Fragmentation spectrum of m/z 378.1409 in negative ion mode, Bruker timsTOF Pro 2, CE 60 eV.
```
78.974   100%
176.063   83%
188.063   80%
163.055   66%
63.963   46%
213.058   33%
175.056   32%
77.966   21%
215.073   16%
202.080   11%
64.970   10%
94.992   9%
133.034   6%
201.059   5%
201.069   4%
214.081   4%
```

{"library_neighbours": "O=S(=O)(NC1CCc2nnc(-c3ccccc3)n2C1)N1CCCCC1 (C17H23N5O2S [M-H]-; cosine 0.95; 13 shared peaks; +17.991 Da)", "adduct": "[M-H]-", "formula": "C17H22FN5O2S", "precursor_ion": "C17H21FN5O2S-", "fragments": "188.063 C10H7FN3-; 176.063 C9H7FN3-; 78.974 HNO2S-", "name": "N-[3-(4-fluorophenyl)-5H,6H,7H,8H-[1,2,4]triazolo[4,3-a]pyridin-6-yl]piperidine-1-sulfonamide", "smiles": "O=S(=O)(NC1CCc2nnc(-c3ccc(F)cc3)n2C1)N1CCCCC1"}
